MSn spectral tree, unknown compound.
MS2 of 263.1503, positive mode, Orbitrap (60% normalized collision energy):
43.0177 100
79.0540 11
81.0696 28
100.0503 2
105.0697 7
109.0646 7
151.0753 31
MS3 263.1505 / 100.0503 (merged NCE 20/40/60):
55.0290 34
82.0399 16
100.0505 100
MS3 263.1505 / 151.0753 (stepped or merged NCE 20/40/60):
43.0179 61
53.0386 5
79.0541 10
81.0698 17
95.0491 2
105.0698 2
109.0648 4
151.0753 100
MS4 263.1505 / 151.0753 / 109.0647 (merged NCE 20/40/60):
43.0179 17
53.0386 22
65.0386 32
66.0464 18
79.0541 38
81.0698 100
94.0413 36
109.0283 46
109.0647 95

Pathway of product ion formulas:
C13H19N4O2+, minus C4H8N4 gives C9H11O2+, minus C2H2O gives C7H9O+
Question: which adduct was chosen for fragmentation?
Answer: [M+H]+
Question: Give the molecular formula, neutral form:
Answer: C13H18N4O2
Question: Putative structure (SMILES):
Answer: Cc1oc(C(C)C)cc1C(=O)N(C)Cc1ncn[nH]1
